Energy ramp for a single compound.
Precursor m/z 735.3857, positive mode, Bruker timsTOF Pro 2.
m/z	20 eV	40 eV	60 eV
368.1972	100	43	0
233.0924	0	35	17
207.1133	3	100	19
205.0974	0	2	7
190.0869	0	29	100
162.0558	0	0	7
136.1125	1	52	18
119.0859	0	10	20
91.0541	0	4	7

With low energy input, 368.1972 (C21H26N3O3+) is the prominent product ion; with high energy input, 190.0869 (C11H12NO2+) is.
adduct	[2M+H]+
fragments	368.1972 C21H26N3O3+; 233.0924 C12H13N2O3+; 207.1133 C11H15N2O2+; 190.0869 C11H12NO2+; 136.1125 C9H14N+; 119.0859 C9H11+
formula	C21H25N3O3
smiles	CC(CNC(=O)NCCCN1C(=O)COc2ccccc21)c1ccccc1
